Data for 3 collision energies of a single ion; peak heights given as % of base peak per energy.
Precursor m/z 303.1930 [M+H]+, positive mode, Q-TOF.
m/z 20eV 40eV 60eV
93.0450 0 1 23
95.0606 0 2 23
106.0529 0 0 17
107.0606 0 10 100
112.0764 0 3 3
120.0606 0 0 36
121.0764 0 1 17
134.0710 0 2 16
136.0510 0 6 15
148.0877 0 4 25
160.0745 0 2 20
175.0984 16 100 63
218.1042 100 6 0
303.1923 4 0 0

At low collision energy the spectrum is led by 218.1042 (C10H12N5O+); at high energy, 107.0606 (C6H7N2+) takes over.
Major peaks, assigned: 218.1042 C10H12N5O+; 175.0984 C9H11N4+; 136.0510 C6H6N3O+; 121.0764 C7H9N2+; 107.0606 C6H7N2+; 95.0606 C5H7N2+; 93.0450 C5H5N2+. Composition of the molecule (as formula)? C15H22N6O. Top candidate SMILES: Cn1ccnc1C(NC(=O)N1CCCCC1)c1nccn1C. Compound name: N-[bis(1-methyl-1H-imidazol-2-yl)methyl]piperidine-1-carboxamide.
